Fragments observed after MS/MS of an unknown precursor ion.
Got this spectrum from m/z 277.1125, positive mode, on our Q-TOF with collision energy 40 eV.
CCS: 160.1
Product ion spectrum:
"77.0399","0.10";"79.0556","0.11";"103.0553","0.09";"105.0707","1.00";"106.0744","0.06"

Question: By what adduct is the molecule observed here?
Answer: [M+H]+
Question: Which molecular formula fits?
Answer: C13H16N4OS
Question: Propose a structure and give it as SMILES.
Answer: Cc1cccc(CSc2nnc(C)n2CC(N)=O)c1
